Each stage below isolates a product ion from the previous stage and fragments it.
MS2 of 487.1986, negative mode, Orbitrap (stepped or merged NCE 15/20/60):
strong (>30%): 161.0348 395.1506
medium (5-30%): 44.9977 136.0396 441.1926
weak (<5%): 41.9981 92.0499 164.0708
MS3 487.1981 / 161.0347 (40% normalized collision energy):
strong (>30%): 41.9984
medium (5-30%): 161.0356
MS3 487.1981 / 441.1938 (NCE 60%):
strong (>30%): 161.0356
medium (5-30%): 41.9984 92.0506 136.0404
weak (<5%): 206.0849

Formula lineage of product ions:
C27H27N4O5-, minus C19H22N2O3 gives C8H5N2O2-
C27H27N4O5-, minus CH2O2 gives C26H25N4O3-
1. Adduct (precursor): [M+HCOO]-
2. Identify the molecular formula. C26H26N4O3
3. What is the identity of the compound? ETHYL 2-({[2-(1-METHYL-1H-INDOL-3-YL)-2-(PYRIDIN-3-YL)ETHYL]CARBAMOYL}AMINO)BENZOATE
4. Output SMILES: CCOC(=O)c1ccccc1NC(=O)NCC(c1cccnc1)c1cn(C)c2ccccc12
